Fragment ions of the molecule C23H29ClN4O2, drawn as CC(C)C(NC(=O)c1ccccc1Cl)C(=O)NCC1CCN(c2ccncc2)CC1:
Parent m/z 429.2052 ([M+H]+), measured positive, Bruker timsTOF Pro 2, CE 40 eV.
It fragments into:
<masses>138.9952 161.1079 175.1238 192.1505 202.1341 210.0687 218.1293 247.1553 274.1913 429.2057</masses>
<heights>0.88 0.02 0.22 0.52 0.06 0.49 0.03 0.04 0.03 1.00</heights>
<ann>"C7H4ClO+" "C10H13N2+" "C11H15N2+" "" "C12H16N3+" "C11H13ClNO+" "C12H16N3O+" "C13H19N4O+" "C16H24N3O+" "C23H30ClN4O2+"</ann>
